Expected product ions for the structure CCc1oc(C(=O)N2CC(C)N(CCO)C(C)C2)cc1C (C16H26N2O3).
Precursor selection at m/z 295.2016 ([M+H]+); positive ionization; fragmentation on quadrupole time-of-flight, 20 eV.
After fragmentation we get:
137.061 (13);
194.118 (24);
234.150 (43);
238.144 (59);
295.202 (100)
Ion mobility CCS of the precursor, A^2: 175.3
